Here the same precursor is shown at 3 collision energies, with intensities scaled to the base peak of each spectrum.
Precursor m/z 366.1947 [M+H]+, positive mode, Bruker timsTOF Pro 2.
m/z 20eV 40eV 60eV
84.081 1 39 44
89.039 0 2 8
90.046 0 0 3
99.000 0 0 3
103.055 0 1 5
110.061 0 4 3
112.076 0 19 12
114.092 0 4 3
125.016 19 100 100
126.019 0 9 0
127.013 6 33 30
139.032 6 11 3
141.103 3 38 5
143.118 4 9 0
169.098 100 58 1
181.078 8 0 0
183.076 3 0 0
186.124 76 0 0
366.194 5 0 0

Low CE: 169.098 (C8H13N2O2+) most intense. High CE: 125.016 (C7H6Cl+) most intense.
Question: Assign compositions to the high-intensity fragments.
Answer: 186.124 C8H16N3O2+, 169.098 C8H13N2O2+, 141.103 C7H13N2O+, 139.032 C8H8Cl+, 125.016 C7H6Cl+, 112.076 C6H10NO+, 84.081 C5H10N+
Question: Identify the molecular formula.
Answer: C19H28ClN3O2
Question: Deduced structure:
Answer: CNC(=O)C1CCCN(C(=O)NC(CC(C)C)c2ccc(Cl)cc2)C1
